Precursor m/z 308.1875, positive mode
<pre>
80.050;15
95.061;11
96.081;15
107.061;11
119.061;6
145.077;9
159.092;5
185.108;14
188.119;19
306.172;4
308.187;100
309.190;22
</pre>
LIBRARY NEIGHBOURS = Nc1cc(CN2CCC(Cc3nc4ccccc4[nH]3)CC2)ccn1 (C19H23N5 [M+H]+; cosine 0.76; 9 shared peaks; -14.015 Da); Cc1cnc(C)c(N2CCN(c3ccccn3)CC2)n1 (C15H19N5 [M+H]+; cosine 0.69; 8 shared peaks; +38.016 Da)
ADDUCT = [M+H]+
NEUTRAL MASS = 307.1797
FORMULA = C18H21N5
SMILES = Nc1cc(CN2CCC(c3nc4ccccc4[nH]3)CC2)ccn1
INSTRUMENT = Bruker timsTOF Pro 2
COLLISION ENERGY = 20/40/60 eV combined
CCS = 175.0
